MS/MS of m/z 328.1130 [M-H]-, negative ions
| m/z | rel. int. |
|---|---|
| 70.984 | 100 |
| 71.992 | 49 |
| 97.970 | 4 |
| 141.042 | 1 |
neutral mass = 329.1198
formula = C17H19N3O2S
rdbe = 10
groups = urea, benzene ring
smiles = O=C(Nc1csnc1-c1ccccc1)NC1CCOC1C1CC1
instrument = Bruker timsTOF Pro 2
collision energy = 60 eV
ccs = 180.6
